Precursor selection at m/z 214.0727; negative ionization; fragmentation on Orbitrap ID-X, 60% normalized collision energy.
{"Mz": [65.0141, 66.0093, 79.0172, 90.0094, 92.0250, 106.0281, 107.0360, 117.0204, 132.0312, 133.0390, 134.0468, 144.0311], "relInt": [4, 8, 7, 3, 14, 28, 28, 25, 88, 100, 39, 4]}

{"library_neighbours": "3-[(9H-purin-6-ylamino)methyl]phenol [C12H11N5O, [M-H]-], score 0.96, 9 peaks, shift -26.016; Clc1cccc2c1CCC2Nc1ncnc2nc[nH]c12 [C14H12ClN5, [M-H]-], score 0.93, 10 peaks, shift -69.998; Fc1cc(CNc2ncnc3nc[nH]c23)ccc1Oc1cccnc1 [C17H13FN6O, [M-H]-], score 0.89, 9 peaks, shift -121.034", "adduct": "[M-H]-", "formula": "C10H9N5O", "fragments": "134.0468 C5H4N5-; 133.0390 C5H3N5-; 132.0312 C5H2N5-; 117.0204 C5HN4-", "rdbe": "9", "class": "Purines and purine derivatives", "np_class": "Alkaloids / Pseudoalkaloids / Purine alkaloids", "groups": "furan, imidazole, pyrimidine", "name": "kinetin", "smiles": "c1coc(CNc2ncnc3nc[nH]c23)c1", "reported_from": "Oryza sativa, Cocos nucifera"}
